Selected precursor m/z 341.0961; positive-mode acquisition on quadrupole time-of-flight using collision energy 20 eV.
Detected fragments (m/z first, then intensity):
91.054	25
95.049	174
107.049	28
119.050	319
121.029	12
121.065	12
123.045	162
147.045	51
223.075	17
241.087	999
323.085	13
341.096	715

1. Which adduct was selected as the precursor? [M+H]+
2. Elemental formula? C18H16N2O3S
3. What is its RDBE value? 12
4. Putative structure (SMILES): O=C(Nc1nccs1)c1ccccc1OCCOc1ccccc1
